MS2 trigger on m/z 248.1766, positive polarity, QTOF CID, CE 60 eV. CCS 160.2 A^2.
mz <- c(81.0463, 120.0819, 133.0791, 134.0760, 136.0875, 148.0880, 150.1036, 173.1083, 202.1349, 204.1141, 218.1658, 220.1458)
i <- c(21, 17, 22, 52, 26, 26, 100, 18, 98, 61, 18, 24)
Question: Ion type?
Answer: [M+H]+
Question: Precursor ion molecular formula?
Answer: C14H22N3O+
Question: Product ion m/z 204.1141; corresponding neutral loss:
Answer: C3H8
Question: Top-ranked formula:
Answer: C14H21N3O
Question: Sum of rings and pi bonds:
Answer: 6
Question: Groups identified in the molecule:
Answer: aniline nitrogen, piperidine, pyrimidine
Question: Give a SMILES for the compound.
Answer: CC(C)c1nccc(N2CCC3(CCO3)CC2)n1
Question: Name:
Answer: 7-[2-(propan-2-yl)pyrimidin-4-yl]-1-oxa-7-azaspiro[3.5]nonane
